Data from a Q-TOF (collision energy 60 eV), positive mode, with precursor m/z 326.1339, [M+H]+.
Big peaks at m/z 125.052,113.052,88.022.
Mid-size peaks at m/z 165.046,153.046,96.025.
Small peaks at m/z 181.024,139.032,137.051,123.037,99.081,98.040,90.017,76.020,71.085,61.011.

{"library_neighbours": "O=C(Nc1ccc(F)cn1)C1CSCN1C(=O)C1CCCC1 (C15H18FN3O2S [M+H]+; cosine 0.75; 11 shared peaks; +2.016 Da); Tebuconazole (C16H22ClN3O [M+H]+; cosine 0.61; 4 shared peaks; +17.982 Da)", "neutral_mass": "325.1260", "candidate_formulas": "C16H24NO2PS (+0.3 ppm), C15H20FN3O2S (+1.8 ppm), C17H18F3NO2 (-7.2 ppm); 44 CHNOPSFCl formulas within 10 ppm", "formula": "C15H20FN3O2S", "smiles": "CC(C)(C)CC(=O)N1CSCC1C(=O)Nc1ccc(F)cn1"}
